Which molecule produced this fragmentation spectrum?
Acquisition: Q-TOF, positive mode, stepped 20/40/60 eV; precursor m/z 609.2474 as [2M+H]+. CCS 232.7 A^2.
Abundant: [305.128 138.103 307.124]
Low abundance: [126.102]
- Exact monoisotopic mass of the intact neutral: 304.1203
- What's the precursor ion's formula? C28H35Cl2N12+
- Fragment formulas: 305.128 C14H18ClN6+; 138.103 C7H12N3+; 126.102 C6H12N3+
- Annotation, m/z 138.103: C7H12N3+
- Elemental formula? C14H17ClN6
- DBE: 9
- Which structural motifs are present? nitrile, pyridine, aryl chloride
- Best-matching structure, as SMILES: Cc1c(Cl)cnc(NCc2nnc(C(C)C)n2C)c1C#N
